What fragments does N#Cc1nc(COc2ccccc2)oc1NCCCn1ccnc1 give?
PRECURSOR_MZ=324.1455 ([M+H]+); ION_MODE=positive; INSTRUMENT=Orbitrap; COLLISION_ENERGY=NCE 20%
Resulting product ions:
S (> 30 %): m/z 324.1458 [C17H18N5O2+] 230.1041 [C11H12N5O+]
M (5–30 %): m/z 231.1119 [C13H15N2O2+] 162.0663 [C8H8N3O+]
W (≤ 5 %): m/z 188.0934 [C9H10N5+] 96.0682 [C5H8N2+]
